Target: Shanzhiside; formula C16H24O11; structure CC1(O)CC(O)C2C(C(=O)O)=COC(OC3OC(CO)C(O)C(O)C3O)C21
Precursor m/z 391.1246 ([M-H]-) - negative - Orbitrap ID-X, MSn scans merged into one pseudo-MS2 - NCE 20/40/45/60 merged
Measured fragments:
strong (>30%): 59.0135 [C2H3O2-] 391.1240 [C16H23O11-]
medium (5-30%): 55.0188 [C3H3O-] 71.0135 [C3H3O2-] 83.0501 [C5H7O-] 85.0292 [C4H5O2-] 89.0242 [C3H5O3-] 101.0243 [C4H5O3-] 107.0502 [C7H7O-] 109.0295 [C6H5O2-] 113.0243 [C5H5O3-] 119.0349 [C4H7O4-] 119.0502 [C8H7O-] 121.0659 [C8H9O-] 123.0451 [C7H7O2-] 127.0400 [C6H7O3-] 149.0607 [C9H9O2-] 167.0712 [C9H11O3-] 185.0817 [C9H13O4-] 229.0712 [C10H13O6-]
